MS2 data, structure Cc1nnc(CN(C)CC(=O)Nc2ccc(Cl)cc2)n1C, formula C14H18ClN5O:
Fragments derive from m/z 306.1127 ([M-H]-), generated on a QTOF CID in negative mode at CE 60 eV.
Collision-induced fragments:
Strong (>30%) | 126.0111 [C6H5ClN-]
Medium (5-30%) | 95.0484 / 166.0071 [C8H5ClNO-]
Weak (<5%) | 96.0572 [C4H6N3-] / 107.0350 / 151.0065 [C7H4ClN2-] / 166.0031
